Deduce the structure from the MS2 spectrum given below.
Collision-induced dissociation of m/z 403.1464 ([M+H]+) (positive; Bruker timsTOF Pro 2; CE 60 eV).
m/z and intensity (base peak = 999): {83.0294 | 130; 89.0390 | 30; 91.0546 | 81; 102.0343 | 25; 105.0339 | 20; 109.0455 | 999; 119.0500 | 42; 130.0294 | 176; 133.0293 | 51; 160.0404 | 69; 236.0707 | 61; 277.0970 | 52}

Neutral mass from [M+H]+: 403.1464 - 1.0073 = 402.1391 Da.
formula_candidates=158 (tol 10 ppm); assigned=C24H19FN2O3; error=+2.9 ppm; rdbe=16
Top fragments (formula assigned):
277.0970 C17H13N2O2+, loss of C7H7FO
236.0707 C15H10NO2+, loss of C9H10FNO
109.0455 C7H6F+, loss of C17H14N2O3; fluorobenzyl
91.0546 C7H7+, loss of C17H13FN2O3; benzyl/tropylium
89.0390 C7H5+, loss of C17H15FN2O3
Annotated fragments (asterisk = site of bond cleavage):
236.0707 *c1cccc(CN2C(=O)c3ccccc3C2=O)c1
109.0455 *Cc1cccc(F)c1
With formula C24H19FN2O3, the structure that explains the spectrum is CN(Cc1cccc(F)c1)C(=O)c1cccc(CN2C(=O)c3ccccc3C2=O)c1.
